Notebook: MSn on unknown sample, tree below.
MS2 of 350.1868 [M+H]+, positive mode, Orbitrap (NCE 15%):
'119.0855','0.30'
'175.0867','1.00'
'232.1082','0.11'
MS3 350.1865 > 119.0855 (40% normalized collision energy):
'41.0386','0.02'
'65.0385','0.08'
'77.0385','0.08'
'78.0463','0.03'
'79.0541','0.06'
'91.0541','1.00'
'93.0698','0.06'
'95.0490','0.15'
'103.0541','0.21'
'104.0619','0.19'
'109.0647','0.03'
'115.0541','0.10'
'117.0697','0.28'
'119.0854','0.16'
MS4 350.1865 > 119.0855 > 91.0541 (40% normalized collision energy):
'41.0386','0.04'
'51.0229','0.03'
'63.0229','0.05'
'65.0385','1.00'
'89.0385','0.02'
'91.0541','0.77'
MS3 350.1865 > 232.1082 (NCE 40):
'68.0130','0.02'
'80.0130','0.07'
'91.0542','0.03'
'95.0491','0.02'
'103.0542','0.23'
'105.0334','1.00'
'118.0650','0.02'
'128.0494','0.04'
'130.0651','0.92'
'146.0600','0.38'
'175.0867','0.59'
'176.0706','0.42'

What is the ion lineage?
C21H24N3O2+ -(C12H13N3O2)-> C9H11+ -(C2H4)-> C7H7+
C21H24N3O2+ -(C9H10)-> C12H14N3O2+
- what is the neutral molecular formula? C21H23N3O2
- Molecular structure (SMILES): c1ccccc1-c1cc(CNC(=O)N(C)C(C)c2ccc(C)cc2)no1
